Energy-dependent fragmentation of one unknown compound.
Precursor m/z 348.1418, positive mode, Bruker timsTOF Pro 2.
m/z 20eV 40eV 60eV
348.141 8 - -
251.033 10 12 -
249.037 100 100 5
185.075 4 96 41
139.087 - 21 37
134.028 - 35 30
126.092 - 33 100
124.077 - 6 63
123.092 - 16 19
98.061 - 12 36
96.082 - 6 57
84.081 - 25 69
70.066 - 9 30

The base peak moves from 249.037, C8H13N2O3S2+, at the lowest energy to 126.092, C7H12NO+, at the highest.
{"adduct": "[M+H]+", "formula": "C14H25N3O3S2", "smiles": "O=C(C1CSCN1S(=O)(=O)N1CCCCCC1)N1CCCC1"}
